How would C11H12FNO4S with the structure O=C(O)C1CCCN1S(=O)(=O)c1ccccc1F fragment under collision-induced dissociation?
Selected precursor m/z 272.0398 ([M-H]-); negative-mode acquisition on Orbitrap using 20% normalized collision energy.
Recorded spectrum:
+ ≤ 5 %	93.0343
++ 5–30 %	95.0299; 112.0401; 272.0403
+++ > 30 %	156.9963; 158.9919
